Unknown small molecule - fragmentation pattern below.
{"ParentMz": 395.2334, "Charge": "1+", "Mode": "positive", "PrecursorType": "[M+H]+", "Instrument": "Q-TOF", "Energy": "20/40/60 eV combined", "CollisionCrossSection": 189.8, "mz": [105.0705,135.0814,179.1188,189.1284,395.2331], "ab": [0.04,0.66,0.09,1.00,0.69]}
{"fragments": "189.1284 C13H17O+; 179.1188 C10H15N2O+; 135.0814 C9H11O+; 105.0705 C8H9+", "formula": "C24H30N2O3", "rdbe": "11", "name": "4-[({1-[1-(3-methoxy-4-methylphenyl)cyclopentanecarbonyl]pyrrolidin-3-yl}oxy)methyl]pyridine", "smiles": "COc1cc(C2(C(=O)N3CCC(OCc4ccncc4)C3)CCCC2)ccc1C"}
